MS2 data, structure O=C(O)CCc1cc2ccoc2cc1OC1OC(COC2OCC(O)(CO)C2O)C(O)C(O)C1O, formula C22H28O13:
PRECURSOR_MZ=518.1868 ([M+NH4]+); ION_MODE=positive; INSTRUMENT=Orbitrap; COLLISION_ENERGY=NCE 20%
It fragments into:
87.0440:35[C4H7O2+] 97.0284:44[C5H5O2+] 115.0390:289[C5H7O3+] 133.0495:336[C5H9O4+] 145.0497:29[C6H9O4+] 189.0548:267[C11H9O3+] 207.0653:999[C11H11O4+] 213.0549:51[C13H9O3+] 231.0655:344[C13H11O4+] 249.0758:55[C13H13O5+] 255.0652:27[C15H11O4+] 259.0812:32[C11H15O7+] 273.0761:142[C15H13O5+] 285.0762:160[C16H13O5+] 295.1029:32[C11H19O9+] 303.0864:33[C16H15O6+]
